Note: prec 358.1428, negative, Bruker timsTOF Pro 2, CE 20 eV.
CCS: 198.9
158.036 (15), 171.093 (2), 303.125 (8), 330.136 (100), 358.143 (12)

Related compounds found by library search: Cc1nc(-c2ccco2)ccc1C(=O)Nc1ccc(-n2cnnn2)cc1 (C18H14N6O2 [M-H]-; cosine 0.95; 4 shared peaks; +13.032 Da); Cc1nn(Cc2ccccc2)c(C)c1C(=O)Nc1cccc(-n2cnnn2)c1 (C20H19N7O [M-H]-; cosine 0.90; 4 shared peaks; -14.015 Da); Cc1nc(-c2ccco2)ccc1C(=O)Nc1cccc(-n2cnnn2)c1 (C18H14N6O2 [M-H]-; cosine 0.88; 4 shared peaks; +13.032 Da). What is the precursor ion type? [M-H]-. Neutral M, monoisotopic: 359.1495. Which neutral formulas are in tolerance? C19H17N7O (+1.7 ppm), C11H21N9O3S (+3.5 ppm), C9H23F2N9S2 (+4.1 ppm), C14H25F3NO4P (+7.6 ppm), C14H30ClNO5S (-9.0 ppm); 67 CHNOPSFCl formulas within 10 ppm. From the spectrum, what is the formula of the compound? C19H17N7O. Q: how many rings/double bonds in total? 15. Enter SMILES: Cc1cc(C)n(-c2ccc(C(=O)Nc3ccc(-n4cnnn4)cc3)cc2)n1. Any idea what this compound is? 4-(3,5-dimethyl-1H-pyrazol-1-yl)-N-[4-(1H-1,2,3,4-tetrazol-1-yl)phenyl]benzamide.
